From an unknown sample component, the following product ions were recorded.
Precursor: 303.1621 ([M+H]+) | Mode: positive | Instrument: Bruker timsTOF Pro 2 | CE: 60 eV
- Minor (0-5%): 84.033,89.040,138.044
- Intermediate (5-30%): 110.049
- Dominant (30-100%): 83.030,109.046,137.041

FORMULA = C16H19FN4O
NAME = 1-(2-fluoro-5-methylbenzoyl)-4-[(1H-1,2,4-triazol-1-yl)methyl]piperidine
SMILES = Cc1ccc(F)c(C(=O)N2CCC(Cn3cncn3)CC2)c1
